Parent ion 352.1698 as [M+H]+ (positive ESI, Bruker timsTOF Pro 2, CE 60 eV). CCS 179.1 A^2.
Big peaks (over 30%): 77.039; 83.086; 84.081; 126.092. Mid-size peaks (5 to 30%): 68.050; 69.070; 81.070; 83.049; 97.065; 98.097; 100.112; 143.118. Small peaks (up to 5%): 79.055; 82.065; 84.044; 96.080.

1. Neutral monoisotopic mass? 351.1617
2. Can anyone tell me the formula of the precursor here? C17H26N3O3S+
3. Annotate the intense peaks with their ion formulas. 126.092 C7H12NO+; 83.086 C6H11+; 77.039 C6H5+
4. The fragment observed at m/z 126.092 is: C7H12NO+
5. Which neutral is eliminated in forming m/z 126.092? C10H14N2O2S
6. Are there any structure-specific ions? 84.081 = tetrahydropyridinium (piperidine type); 77.039 = phenyl
7. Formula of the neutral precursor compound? C17H25N3O3S
8. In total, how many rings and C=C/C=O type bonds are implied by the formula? 7
9. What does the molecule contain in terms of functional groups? sulfonamide; urea; benzene ring; piperidine; piperazine
10. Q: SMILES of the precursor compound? CC1CCN(C(=O)N2CCN(S(=O)(=O)c3ccccc3)CC2)CC1
11. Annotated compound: 1-(benzenesulfonyl)-4-(4-methylpiperidine-1-carbonyl)piperazine
